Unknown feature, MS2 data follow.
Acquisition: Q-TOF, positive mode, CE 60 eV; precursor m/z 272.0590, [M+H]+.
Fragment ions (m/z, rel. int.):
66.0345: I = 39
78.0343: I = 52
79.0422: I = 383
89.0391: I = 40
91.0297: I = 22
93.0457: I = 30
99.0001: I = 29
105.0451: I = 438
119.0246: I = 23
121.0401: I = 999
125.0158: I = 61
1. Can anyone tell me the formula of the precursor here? C14H11ClN3O+
2. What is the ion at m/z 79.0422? C5H5N+
3. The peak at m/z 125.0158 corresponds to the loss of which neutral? C7H5N3O
4. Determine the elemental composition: C14H10ClN3O
5. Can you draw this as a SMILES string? Cc1ccc(-c2nc(-c3ccncc3)no2)cc1Cl
